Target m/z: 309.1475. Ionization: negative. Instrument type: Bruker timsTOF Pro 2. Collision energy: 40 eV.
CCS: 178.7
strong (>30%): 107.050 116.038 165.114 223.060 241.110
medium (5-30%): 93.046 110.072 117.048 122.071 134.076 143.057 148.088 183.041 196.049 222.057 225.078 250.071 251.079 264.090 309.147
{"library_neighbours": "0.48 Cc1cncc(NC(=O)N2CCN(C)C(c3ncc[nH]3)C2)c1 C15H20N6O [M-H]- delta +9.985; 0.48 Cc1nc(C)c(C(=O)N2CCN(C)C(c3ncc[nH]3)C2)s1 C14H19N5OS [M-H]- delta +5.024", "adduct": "[M-H]-", "formula": "C16H18N6O", "fragments": "241.110 C13H13N4O-, 165.114 C8H13N4-, 116.038 C7H4N2-", "smiles": "CN1CCN(C(=O)c2ccc3[nH]ncc3c2)CC1c1ncc[nH]1"}
